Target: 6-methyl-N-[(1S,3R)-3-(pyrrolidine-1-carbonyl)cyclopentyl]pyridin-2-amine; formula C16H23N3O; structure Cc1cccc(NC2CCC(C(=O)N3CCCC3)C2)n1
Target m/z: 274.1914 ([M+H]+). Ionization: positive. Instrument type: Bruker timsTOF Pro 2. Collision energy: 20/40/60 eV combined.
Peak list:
LOW ABUNDANCE [up to 5%]: 185.1082 [C12H13N2+]. LESS ABUNDANT [5 to 30%]: 92.0501 [C6H6N+], 98.0606 [C5H8NO+], 109.0766 [C6H9N2+], 135.0559, 166.1233 [C10H16NO+]. ABUNDANT [over 30%]: 203.1187 [C12H15N2O+], 274.1925 [C16H24N3O+].
